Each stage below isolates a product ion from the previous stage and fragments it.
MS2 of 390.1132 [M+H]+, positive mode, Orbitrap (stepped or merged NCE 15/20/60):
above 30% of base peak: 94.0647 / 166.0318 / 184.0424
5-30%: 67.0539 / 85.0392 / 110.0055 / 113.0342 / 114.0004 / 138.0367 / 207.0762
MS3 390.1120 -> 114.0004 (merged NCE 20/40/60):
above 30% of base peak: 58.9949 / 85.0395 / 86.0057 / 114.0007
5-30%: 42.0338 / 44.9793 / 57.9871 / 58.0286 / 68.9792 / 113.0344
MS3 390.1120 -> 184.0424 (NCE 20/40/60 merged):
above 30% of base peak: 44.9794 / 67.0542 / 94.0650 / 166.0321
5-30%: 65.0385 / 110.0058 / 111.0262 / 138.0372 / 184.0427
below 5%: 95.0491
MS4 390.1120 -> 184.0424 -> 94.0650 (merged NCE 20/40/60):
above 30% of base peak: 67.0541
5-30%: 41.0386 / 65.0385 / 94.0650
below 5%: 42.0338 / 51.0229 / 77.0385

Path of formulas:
C18H20N3O5S+ -(C14H16N2O4)-> C4H4NOS+
C18H20N3O5S+ -(C10H10N2O3)-> C8H10NO2S+ -(C2H2O2S)-> C6H8N+
formula: C18H19N3O5S
name: Cefprozil
smiles: c1cc(O)ccc1C(N)C(=O)NC1C(=O)N2C(C(=O)O)=C(C=CC)CSC12
